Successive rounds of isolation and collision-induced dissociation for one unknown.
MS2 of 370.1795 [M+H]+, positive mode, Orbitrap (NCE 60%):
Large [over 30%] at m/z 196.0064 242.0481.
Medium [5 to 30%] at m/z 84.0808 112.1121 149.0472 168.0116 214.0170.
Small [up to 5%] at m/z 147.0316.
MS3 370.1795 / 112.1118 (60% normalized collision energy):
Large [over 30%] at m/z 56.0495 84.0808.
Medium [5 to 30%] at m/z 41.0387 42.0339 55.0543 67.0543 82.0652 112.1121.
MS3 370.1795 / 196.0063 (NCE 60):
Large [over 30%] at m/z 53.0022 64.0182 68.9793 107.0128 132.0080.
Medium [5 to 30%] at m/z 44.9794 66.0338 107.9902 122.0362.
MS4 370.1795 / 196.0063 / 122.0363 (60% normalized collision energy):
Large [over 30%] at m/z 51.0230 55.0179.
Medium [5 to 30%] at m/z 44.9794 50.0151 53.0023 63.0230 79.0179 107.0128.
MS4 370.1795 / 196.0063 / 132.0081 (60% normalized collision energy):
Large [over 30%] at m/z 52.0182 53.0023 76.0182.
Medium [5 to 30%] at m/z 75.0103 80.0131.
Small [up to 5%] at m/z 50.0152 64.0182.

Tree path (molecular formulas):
C17H28N3O4S+, minus C10H14N2O4S gives C7H14N+
C17H28N3O4S+, minus C9H22N2O gives C8H6NO3S+
Q: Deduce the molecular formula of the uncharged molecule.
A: C17H27N3O4S
Q: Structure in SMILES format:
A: CCN1CCCC1CNC(=O)c1cc(S(=O)(=O)CC)c(N)cc1OC
Q: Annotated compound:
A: amisulpride
